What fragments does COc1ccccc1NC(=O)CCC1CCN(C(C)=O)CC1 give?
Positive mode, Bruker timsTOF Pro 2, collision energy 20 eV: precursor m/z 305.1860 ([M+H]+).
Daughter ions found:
strong (>30%): 140.107 [C8H14NO+] 305.186 [C17H25N2O3+]
medium (5-30%): 124.076 [C7H10NO+] 182.118 [C10H16NO2+]
weak (<5%): 263.175 [C15H23N2O2+]
Ion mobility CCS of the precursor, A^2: 172.2
